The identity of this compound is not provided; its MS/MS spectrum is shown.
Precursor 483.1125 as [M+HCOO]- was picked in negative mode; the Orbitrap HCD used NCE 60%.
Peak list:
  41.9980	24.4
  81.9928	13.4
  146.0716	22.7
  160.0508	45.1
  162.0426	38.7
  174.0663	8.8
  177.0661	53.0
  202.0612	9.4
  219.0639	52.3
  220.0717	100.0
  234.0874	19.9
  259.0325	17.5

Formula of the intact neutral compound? C19H17F3N4O5. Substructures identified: amide; methoxy; benzene ring; pyridine; pyrimidine; trifluoromethyl. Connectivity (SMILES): COc1c(C)cnc2c1c(=O)n(CC(=O)Nc1ccc(OC(F)(F)F)cc1)c(=O)n2C.
